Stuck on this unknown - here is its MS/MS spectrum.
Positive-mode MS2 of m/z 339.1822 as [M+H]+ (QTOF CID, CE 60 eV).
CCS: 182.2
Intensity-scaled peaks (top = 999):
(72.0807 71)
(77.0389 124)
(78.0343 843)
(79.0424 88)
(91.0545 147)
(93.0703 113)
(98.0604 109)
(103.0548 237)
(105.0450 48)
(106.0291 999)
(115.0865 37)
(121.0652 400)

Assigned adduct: [M+H]+. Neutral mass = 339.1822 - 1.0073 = 338.1749 Da.
39 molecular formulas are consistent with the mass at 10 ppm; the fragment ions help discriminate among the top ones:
C16H23FN4O3 -1.5 ppm, 100%
C19H22N4O2 +1.9 ppm, 100%
C17H27N2O3P -3.0 ppm, 100%
C18H27ClN2O2 -3.5 ppm, 100%
Result: C19H22N4O2 (+1.9 ppm, RDBE 11). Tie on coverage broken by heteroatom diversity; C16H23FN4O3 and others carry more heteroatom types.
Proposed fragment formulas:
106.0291 C6H4NO+, loss of C13H19N3O
103.0548 C8H7+, loss of C11H16N4O2
98.0604 C5H8NO+, loss of C14H15N3O
91.0545 C7H7+, loss of C12H16N4O2; benzyl/tropylium
79.0424 C5H5N+, loss of C14H18N3O2
78.0343 C5H4N+, loss of C14H19N3O2
77.0389 C6H5+, loss of C13H18N4O2; phenyl
Substructure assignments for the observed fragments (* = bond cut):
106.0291 *C(=O)c1ccncc1
103.0548 *c1ccc(C(*)C)cc1
98.0604 *C(=O)N1CCCC1
79.0424 *c1ccncc1
This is N-(4-{1-[(pyrrolidine-1-carbonyl)amino]ethyl}phenyl)pyridine-4-carboxamide (C19H22N4O2): O=C(Nc1ccc(C(C)NC(=O)N2CCCC2)cc1)c1ccncc1
